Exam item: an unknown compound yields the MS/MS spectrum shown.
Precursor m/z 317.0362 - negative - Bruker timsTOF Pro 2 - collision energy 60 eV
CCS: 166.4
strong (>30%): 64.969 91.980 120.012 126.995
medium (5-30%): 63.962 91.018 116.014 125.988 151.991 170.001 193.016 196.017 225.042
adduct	[M-H]-
formula	C12H15ClN2O4S
smiles	O=C(NCCN1CCCS1(=O)=O)c1cc(Cl)ccc1O
